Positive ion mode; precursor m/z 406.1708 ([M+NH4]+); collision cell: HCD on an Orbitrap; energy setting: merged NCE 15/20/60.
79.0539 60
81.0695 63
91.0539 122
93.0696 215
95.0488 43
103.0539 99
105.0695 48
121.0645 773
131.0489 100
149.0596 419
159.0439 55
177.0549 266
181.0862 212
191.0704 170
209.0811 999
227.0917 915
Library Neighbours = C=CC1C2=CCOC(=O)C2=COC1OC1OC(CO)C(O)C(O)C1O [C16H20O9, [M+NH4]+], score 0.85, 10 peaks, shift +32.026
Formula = C17H24O10
Precursor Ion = C17H28NO10+
Smiles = COC(=O)C1=COC(OC2OC(CO)C(O)C(O)C2O)C2C(CO)=CCC12
Name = Geniposide
